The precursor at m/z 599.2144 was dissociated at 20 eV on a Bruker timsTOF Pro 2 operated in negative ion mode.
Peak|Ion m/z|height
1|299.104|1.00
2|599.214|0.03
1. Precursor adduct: [2M-H]-
2. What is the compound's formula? C16H16N2O4
3. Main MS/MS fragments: 299.104 C16H15N2O4-
